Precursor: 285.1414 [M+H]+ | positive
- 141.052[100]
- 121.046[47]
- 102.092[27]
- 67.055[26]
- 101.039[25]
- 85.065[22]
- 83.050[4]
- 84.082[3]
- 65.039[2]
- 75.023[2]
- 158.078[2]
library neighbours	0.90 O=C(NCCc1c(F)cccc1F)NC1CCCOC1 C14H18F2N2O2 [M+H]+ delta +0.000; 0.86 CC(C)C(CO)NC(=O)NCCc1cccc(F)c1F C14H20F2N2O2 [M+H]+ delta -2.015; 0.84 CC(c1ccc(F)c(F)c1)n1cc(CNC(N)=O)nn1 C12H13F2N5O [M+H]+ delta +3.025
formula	C14H18F2N2O2
fragments	141.052 C8H7F2+, 102.092 C5H12NO+, 85.065 C5H9O+, 84.082 C5H10N+, 83.050 C5H7O+, 67.055 C5H7+
smiles	c1c(F)ccc(F)c1CCNC(=O)NCC1CCOC1
name	1-[2-(2,5-difluorophenyl)ethyl]-3-[(oxolan-3-yl)methyl]urea
instrument	Bruker timsTOF Pro 2
collision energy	40 eV
ccs	161.1
